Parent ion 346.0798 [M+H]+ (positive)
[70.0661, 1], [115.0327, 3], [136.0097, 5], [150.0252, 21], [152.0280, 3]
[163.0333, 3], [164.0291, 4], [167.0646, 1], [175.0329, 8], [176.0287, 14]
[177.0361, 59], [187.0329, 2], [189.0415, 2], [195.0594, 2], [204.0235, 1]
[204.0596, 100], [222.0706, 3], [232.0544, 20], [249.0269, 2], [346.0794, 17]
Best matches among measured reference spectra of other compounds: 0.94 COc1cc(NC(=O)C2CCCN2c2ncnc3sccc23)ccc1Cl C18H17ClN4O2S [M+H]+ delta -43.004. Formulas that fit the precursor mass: C15H15N5OS2 (+2.1 ppm), C9H18Cl2FN7S (+5.7 ppm), C11H21ClFN3O2S2 (-6.5 ppm), C9H17ClF5N3OS (+7.0 ppm), C9H11F4N5O5 (+8.4 ppm); 94 CHNOPSFCl formulas within 10 ppm. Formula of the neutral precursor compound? C15H15N5OS2. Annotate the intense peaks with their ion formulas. 232.0544 C11H10N3OS+, 204.0596 C10H10N3S+, 176.0287 C8H6N3S+, 175.0329 C9H7N2S+, 164.0291 C7H6N3S+, 150.0252 C7H6N2S+, 136.0097 C6H4N2S+, 115.0327 C4H7N2S+. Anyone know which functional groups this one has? amide; pyrrolidine; thiophene; pyrimidine. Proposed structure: Cc1nscc1NC(=O)C1CCCN1c1ncnc2sccc12. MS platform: Bruker timsTOF Pro 2. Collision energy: 40 eV. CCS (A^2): 181.8.
